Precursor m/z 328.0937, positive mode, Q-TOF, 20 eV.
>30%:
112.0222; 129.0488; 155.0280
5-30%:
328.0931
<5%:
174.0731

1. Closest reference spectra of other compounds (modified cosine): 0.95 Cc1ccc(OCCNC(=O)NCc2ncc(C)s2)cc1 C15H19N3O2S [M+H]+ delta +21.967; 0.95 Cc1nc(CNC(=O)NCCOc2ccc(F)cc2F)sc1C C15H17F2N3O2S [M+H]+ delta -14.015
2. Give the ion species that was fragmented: [M+H]+
3. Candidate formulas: C14H18FN3OS2 (-3.4 ppm), C14H15F2N3O2S (+3.4 ppm), C13H23ClFNOS2 (-9.0 ppm); 67 CHNOPSFCl formulas within 10 ppm
4. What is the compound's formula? C14H15F2N3O2S
5. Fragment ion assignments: 174.0731 C8H10F2NO+
6. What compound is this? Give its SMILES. Cc1csc(CNC(=O)NCCOc2ccc(F)c(F)c2)n1
